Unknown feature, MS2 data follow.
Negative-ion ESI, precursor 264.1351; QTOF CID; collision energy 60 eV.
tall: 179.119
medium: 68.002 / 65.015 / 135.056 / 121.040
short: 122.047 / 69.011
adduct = [M-H]-
formula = C13H19N3O3
name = 3-(1-methylcycloheptaneamido)-1H-pyrazole-5-carboxylic acid
smiles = C1CCCC(C)(C(=O)Nc2cc(C(=O)O)[nH]n2)CC1
